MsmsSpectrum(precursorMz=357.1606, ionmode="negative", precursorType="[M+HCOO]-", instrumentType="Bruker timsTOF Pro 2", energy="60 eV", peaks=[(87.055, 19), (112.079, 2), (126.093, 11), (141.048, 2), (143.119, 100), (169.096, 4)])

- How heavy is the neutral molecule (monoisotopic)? 312.1620
- Write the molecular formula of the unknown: C14H24N4O2S
- Present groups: amide; urea; thiazole
- Resolved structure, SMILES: Cc1nc(C(C)NC(=O)NC(C)C(=O)NC(C)(C)C)cs1
